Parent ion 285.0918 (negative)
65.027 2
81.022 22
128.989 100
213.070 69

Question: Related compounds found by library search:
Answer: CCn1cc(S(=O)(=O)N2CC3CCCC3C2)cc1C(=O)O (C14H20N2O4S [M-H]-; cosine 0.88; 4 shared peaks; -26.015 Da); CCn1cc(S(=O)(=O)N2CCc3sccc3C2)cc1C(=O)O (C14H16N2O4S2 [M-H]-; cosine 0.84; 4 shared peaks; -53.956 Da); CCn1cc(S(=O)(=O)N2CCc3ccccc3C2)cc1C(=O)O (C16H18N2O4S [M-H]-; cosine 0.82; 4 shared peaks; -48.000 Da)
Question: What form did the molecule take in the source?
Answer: [M-H]-
Question: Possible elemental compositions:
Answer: C10H12F2N6O2 (+0.3 ppm), C12H18N2O4S (+1.2 ppm), C13H14N6S (-3.5 ppm), C17H15FO3 (-5.1 ppm), C10H17F3N2O2S (+9.8 ppm); 43 CHNOPSFCl formulas within 10 ppm
Question: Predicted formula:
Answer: C12H18N2O4S
Question: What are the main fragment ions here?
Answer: 213.070 C9H13N2O2S-; 128.989 C4H3NO2S-; 81.022 C4H3NO-
Question: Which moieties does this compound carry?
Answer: carboxylic acid; sulfonamide
Question: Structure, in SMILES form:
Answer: CCn1cc(S(=O)(=O)N(C)CC2CC2)cc1C(=O)O
Question: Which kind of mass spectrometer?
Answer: Bruker timsTOF Pro 2
Question: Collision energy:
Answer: 40 eV
Question: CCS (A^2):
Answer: 169.9
